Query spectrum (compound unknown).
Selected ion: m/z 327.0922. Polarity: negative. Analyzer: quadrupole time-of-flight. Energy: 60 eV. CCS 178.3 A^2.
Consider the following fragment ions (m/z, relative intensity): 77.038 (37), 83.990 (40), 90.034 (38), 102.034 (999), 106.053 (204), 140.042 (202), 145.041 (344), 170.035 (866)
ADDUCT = [M-H]-
PRECURSOR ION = C16H15N4O2S-
FORMULA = C16H16N4O2S
GROUPS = amide; benzene ring; thiazole
SMILES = CCc1nc(NC(=O)c2ccccc2-c2nnc(C)o2)sc1C
